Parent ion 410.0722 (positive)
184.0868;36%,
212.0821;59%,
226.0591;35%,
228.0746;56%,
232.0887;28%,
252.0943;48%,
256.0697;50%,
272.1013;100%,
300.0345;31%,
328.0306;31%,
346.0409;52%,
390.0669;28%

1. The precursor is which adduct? [M+H]+
2. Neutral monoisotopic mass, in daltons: 409.0651
3. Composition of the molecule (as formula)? C14H15F3N3O6P
4. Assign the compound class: Organoheterocyclic compounds > Diazanaphthalenes > Benzodiazines
5. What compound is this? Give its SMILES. O=c1c(=O)[nH]c2cc(C(F)(F)F)c(N3CCOCC3)cc2n1CP(=O)(O)O
6. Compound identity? Fanapanel
7. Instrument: Orbitrap ID-X
8. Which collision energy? 45% (normalized)
